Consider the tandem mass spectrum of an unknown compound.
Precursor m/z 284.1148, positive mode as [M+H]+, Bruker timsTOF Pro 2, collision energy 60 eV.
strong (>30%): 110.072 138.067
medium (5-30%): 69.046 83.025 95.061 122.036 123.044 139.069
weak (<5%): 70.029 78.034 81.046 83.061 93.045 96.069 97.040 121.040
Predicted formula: C14H13N5O2. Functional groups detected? amide; pyridine; pyrazole. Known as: N-(1,3-dimethyl-1H-pyrazol-5-yl)-5-(pyridin-3-yl)-1,2-oxazole-3-carboxamide. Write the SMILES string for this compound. Cc1cc(NC(=O)c2cc(-c3cccnc3)on2)n(C)n1.
